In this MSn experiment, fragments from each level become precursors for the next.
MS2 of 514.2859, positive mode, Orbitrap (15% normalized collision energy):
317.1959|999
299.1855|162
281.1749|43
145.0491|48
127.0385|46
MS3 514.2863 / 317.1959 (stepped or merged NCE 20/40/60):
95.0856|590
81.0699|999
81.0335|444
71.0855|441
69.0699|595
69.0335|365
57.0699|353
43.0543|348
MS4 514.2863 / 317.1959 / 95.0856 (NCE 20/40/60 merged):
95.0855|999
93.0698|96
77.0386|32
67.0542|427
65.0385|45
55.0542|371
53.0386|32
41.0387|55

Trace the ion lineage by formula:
C22H44NO12+, minus C6H15NO6 gives C16H29O6+, minus C9H18O6 gives C7H11+
Selected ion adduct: [M+NH4]+. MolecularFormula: C22H40O12. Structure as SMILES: CC(C)CCCCCCC(=O)OCC1OC(OC2OC(CO)C(O)C(O)C2O)C(O)C(O)C1O.
